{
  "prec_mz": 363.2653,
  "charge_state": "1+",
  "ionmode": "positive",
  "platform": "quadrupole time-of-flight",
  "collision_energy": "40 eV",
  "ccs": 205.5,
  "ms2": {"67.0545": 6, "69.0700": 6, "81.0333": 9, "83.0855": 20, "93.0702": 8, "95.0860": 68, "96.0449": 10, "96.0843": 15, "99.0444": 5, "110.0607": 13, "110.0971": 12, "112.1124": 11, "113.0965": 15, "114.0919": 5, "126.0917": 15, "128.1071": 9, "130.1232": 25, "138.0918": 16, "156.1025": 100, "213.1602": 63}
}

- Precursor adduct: [M+H]+
- Neutral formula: C21H34N2O3
- Report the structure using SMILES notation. CC(COc1ccc(C(C)(C)C)cc1)NC(=O)N1CC(C)C(C)(CO)C1
